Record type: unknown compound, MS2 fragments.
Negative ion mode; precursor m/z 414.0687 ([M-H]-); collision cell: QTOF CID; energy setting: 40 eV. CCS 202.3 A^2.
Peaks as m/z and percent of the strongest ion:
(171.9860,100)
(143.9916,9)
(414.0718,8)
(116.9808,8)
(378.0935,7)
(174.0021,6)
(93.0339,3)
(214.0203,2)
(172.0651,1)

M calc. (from [M-H]-): 414.0687 + 1.0073 = 415.0760 Da
Within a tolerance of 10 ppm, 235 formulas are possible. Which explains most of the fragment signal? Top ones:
C18H12ClF2N7O 0.0 ppm, 100%
C14H17ClF3N3O6 +0.4 ppm, 100%
C20H18ClN3O3S +0.6 ppm, 100%
C13H18ClN9OS2 -1.1 ppm, 100%
Equally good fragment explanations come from C20H18ClN3O3S and C18H12ClF2N7O. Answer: C20H18ClN3O3S, with +0.6 ppm error and RDBE 13.
Annotated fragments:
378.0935 C20H16N3O3S-, loss of hydrogen chloride (ClH)
174.0021 C9H4NOS-, loss of C11H13ClN2O2
171.9860 C9H2NOS-, loss of C11H15ClN2O2
143.9916 C8H2NS-, loss of C12H15ClN2O3
Each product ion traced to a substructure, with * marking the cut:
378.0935 *c1ccc(-c2c[nH]cc2C(=O)N2CCN(C(=O)Oc3ccccc3)CC2)s1
174.0021 *C(=O)c1c[nH]cc1-c1ccc(*)s1
171.9860 *C(=O)c1c[nH]cc1-c1ccc(*)s1
143.9916 *c1ccc(-c2c[nH]cc2*)s1
Correct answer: O=C(Oc1ccccc1)N1CCN(C(=O)c2c[nH]cc2-c2ccc(Cl)s2)CC1 with formula C20H18ClN3O3S
